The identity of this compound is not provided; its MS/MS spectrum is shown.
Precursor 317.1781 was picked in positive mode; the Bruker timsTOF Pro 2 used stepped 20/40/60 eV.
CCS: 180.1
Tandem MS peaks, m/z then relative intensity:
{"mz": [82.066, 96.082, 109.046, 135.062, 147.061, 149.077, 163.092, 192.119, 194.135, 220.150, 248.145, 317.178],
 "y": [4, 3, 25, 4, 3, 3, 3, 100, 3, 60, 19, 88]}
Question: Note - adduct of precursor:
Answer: [M+H]+
Question: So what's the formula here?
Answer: C17H21FN4O
Question: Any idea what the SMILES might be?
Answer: CC(C(=O)N1CCC(Cc2ccc(F)cc2)CC1)n1cncn1
